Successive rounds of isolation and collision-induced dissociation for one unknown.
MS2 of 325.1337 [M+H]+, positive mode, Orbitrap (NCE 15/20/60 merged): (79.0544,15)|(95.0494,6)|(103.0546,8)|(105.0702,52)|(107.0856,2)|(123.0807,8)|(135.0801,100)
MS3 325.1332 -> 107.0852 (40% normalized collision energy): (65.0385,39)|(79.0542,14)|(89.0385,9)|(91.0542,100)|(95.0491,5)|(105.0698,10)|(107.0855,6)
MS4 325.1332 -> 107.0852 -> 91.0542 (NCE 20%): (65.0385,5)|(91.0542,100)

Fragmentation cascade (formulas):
C14H21N4O3S+ -(C6H10N4O3S)-> C8H11+ -(CH4)-> C7H7+
{"formula": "C14H20N4O3S", "smiles": "COc1ccc(C)cc1Cn1nnc(C(C)(C)S(C)(=O)=O)n1"}
